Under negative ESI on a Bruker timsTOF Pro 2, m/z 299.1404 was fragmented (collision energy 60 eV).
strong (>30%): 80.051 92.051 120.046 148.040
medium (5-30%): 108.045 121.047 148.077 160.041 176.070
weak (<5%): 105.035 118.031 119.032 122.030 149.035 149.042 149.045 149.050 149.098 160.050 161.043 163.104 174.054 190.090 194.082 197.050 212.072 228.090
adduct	[M-H]-
formula	C17H20N2O3
groups	amide; phenol; benzene ring; pyridine
smiles	Cc1cc(O)c(C(C)C)cc1NC(=O)c1ccn(C)c(=O)c1
